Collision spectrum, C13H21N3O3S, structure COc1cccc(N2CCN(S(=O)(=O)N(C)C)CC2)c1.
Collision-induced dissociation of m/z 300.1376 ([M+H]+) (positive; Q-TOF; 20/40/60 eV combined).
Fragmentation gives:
300.1378: 9 [C13H22N3O3S+]
255.0803: 17 [C11H15N2O3S+]
191.1186: 100 [C11H15N2O+]
162.0916: 4 [C10H12NO+]
150.0920: 85 [C9H12NO+]
135.0683: 14 [C8H9NO+]
134.0604: 4 [C8H8NO+]
107.0730: 4 [C7H9N+]
Ion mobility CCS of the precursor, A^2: 164.9
